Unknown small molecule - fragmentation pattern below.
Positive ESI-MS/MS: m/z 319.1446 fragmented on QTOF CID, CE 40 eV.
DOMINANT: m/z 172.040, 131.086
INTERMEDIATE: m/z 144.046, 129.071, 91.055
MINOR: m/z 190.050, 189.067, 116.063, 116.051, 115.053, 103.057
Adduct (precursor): [M+H]+
Monoisotopic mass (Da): 318.1368
Which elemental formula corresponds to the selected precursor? C20H19N2O2+
Which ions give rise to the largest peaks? 172.040 C10H6NO2+; 144.046 C9H6NO+; 131.086 C10H11+; 129.071 C10H9+; 91.055 C7H7+
Formula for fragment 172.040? C10H6NO2+
Loss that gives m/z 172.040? C10H13N
Diagnostic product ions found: 91.055 = benzyl/tropylium
So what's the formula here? C20H18N2O2
Unsaturation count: 13
Which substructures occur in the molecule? amide, benzene ring, pyridine
Structure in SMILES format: c1cccc2[nH]cc(C(=O)NC3c4ccccc4CC3C)c(=O)c12
